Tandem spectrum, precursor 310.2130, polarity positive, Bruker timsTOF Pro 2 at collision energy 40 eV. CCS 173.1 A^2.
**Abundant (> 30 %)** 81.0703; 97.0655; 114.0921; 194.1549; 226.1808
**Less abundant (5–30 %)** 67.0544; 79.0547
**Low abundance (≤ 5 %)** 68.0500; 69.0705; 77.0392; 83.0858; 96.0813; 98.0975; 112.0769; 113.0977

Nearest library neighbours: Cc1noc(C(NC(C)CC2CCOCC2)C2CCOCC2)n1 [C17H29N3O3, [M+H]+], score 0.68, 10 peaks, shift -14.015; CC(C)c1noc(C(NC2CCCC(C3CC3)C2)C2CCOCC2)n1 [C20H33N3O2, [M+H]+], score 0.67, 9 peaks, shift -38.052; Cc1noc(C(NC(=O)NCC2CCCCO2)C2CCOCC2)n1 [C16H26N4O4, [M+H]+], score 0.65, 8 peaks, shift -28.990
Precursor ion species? [M+H]+
Provide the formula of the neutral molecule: C16H27N3O3
What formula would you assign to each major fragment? 194.1549 C12H20NO+, 97.0655 C6H9O+, 81.0703 C6H9+
What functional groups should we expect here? methoxy, secondary amine
Give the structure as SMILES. COC1CCC(NC(c2nc(C)no2)C2CCOCC2)CC1
